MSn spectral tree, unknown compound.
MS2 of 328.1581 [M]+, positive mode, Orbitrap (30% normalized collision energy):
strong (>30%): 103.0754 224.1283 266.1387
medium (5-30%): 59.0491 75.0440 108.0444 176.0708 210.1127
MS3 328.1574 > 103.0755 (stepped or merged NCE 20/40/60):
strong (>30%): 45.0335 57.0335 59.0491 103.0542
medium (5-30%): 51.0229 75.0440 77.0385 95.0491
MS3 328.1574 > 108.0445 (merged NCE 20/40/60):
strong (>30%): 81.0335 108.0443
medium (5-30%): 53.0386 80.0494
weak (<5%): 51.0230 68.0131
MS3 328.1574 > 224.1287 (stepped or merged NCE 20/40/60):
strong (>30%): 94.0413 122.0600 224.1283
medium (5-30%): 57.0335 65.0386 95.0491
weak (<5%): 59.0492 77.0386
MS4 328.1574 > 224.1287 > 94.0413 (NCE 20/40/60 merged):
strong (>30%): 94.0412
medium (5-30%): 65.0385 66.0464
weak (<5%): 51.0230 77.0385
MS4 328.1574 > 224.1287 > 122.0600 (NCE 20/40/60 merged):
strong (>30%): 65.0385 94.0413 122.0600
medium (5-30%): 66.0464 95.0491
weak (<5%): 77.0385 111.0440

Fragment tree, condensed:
C16H26NO4S+ -(C11H15NO2S)-> C5H11O2+
C16H26NO4S+ -(C10H20O3S)-> C6H6NO+
C16H26NO4S+ -(C4H8OS)-> C12H18NO3+ -(C6H12NO2)-> C6H6O+
C16H26NO4S+ -(C4H8OS)-> C12H18NO3+ -(C5H10O2)-> C7H8NO+
Empirical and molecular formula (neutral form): C16H26NO4S+. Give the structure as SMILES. CCOCC(O)COc1ccc(NC(=O)CC[S+](C)C)cc1. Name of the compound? Suplatast.
